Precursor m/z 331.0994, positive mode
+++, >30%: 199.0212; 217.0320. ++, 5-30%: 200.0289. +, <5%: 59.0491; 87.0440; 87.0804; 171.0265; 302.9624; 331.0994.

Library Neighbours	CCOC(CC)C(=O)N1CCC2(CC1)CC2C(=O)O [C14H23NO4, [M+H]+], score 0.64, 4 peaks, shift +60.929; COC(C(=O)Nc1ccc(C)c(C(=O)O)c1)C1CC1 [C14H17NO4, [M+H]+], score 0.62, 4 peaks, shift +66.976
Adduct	[M+H]+
Formula	C18H18O4S
Smiles	c12ccccc1[s+]([O-])c1c(OC(C)(C)C(=O)OCC)cccc21
Instrument	Orbitrap ID-X
Collision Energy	30% (normalized)
